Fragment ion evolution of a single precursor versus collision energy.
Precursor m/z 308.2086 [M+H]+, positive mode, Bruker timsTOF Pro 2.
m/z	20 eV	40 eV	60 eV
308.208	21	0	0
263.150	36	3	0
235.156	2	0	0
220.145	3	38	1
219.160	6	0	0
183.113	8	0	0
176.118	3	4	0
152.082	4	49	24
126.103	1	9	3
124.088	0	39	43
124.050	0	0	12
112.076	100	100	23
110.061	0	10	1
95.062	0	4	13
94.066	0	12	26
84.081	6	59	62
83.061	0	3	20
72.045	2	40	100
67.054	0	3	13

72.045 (C3H6NO+) becomes the base peak at high energy, while 112.076 (C6H10NO+) holds that role at low energy.
{"fragments": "263.150 C13H19N4O2+; 220.145 C12H18N3O+; 152.082 C7H10N3O+; 124.088 C6H10N3+; 124.050 C5H6N3O+; 112.076 C6H10NO+; 95.062 C5H7N2+; 94.066 C6H8N+", "formula": "C15H25N5O2", "smiles": "CCc1nn(C)cc1NC(=O)C1CCN(C(=O)N(C)C)CC1", "name": "N4-(3-ethyl-1-methyl-1H-pyrazol-4-yl)-N1,N1-dimethylpiperidine-1,4-dicarboxamide"}
